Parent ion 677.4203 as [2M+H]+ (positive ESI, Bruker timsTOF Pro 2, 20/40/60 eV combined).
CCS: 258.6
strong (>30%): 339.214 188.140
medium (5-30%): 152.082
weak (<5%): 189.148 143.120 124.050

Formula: C15H26N6O3
Fragments: 339.214 C15H27N6O3+; 188.140 C8H18N3O2+; 152.082 C7H10N3O+
Smiles: CCc1cc(NC(=O)N2CCOC(CN(C)CC(N)=O)C2)n(C)n1
Name: 2-{[(carbamoylmethyl)(methyl)amino]methyl}-N-(3-ethyl-1-methyl-1H-pyrazol-5-yl)morpholine-4-carboxamide
